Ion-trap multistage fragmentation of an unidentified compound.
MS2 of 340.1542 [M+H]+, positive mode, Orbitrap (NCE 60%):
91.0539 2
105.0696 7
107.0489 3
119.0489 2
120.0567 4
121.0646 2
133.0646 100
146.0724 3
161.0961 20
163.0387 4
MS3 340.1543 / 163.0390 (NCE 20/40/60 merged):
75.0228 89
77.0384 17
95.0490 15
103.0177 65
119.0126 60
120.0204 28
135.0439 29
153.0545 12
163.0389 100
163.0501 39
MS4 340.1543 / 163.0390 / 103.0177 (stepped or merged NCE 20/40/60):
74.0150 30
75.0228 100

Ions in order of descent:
C20H22NO4+, minus C11H15NO gives C9H7O3+, minus C2H4O2 gives C7H3O+
1. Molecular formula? C20H21NO4
2. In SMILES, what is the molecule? COC(=O)c1ccc(C(=O)NC(C)Cc2ccc3c(c2)CCO3)cc1
